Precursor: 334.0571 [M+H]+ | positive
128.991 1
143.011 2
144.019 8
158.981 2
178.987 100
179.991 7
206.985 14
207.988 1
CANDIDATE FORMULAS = C13H11ClF3N3O2 (+1.9 ppm), C9H13ClN7O3P (-2.3 ppm), C11H8ClN9O2 (+2.6 ppm), C10H12ClN5O6 (+6.6 ppm), C9H7ClF3N9 (+10.0 ppm); 83 CHNOPSFCl formulas within 10 ppm
FORMULA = C13H11ClF3N3O2
SMILES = Cc1nc(CN(C)C(=O)c2cc(Cl)cc(C(F)(F)F)c2)no1
INSTRUMENT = Bruker timsTOF Pro 2
COLLISION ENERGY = 60 eV
CCS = 172.7
